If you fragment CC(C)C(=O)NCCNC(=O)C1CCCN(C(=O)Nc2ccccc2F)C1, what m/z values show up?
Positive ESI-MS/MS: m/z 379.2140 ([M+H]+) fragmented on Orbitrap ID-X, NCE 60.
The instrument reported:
big peaks, > 30 %: [114.091 [C6H12NO+]; 181.097 [C9H13N2O2+]]
mid-size peaks, 5–30 %: [44.049 [C2H6N+]; 84.080 [C5H10N+]; 88.039; 112.075 [C6H10NO+]; 154.134 [C8H16N3+]; 180.113 [C9H14N3O+]]
